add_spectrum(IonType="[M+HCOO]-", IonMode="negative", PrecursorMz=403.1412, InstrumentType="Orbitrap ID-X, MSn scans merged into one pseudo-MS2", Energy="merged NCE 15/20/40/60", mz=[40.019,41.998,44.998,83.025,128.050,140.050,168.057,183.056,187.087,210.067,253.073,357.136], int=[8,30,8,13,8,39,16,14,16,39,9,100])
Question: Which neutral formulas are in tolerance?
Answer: C21H18N4O2 (+0.1 ppm), C13H28ClFN4S2 (+0.6 ppm), C16H19ClN8 (+2.4 ppm); 39 CHNOPSFCl formulas within 5 ppm
Question: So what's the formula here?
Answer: C21H18N4O2
Question: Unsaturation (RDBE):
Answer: 15
Question: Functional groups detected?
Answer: amide, benzene ring, pyridine
Question: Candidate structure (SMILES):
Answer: c12ccc(-c3nnc(CC(=O)NCCc4ccccc4)o3)cc1cccn2
